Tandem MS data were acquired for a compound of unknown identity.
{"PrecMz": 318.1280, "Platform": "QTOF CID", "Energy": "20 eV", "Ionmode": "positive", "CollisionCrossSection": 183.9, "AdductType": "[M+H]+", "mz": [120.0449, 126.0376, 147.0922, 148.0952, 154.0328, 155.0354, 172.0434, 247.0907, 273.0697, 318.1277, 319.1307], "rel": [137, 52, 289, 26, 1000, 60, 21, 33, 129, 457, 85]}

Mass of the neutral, [M+H]+ basis: 318.1280 - 1.0073 = 317.1207 Da
The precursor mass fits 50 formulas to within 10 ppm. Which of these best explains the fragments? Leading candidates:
C16H19N3O2S +2.9 ppm, 91%
C11H20ClN7S +5.6 ppm, 90%
C13H23N3O2S2 -7.7 ppm, 82%
C9H16FN9OS +7.8 ppm, 91%
Tie-break: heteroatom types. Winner C16H19N3O2S (+2.9 ppm, RDBE 9); runner-up C9H16FN9OS needs more element kinds.
Diagnostic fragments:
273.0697 C14H13N2O2S+, loss of dimethylamine or ethylamine (C2H7N)
154.0328 C7H8NOS+, loss of C9H12N2O
147.0922 C9H11N2+, loss of C7H9NO2S
126.0376 C6H8NS+, loss of C10H12N2O2
120.0449 C7H6NO+, loss of C9H14N2OS
Interpreted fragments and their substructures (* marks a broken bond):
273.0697 *C(=O)c1ccc(NC(=O)c2ncsc2C(C)C)cc1
154.0328 *C(=O)c1ncsc1C(C)C
126.0376 *c1ncsc1C(C)C
Answer: C16H19N3O2S, CCNC(=O)c1ccc(NC(=O)c2ncsc2C(C)C)cc1
